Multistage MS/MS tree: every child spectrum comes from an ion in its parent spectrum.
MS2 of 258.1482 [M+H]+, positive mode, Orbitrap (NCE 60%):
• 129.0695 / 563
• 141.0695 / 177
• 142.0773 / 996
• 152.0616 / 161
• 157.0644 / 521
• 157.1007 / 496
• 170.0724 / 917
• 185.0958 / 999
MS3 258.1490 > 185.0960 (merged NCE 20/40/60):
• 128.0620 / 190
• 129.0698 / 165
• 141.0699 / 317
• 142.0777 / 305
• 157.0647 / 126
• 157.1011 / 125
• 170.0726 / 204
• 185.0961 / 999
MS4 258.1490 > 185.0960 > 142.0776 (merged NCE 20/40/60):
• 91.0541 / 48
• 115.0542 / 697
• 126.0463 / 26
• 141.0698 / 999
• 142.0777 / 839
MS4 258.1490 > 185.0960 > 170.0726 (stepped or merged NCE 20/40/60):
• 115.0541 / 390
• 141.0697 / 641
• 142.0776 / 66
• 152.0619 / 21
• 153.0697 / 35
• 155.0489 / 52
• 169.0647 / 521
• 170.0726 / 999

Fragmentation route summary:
C16H20NO2+ -(C3H7NO)-> C13H13O+ -(C2H3O)-> C11H10+
C16H20NO2+ -(C3H7NO)-> C13H13O+ -(CH3)-> C12H10O+
Determine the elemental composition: C16H19NO2. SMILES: c12ccc3c(c1C(=CCNC(=O)CC)CC2)CCO3.
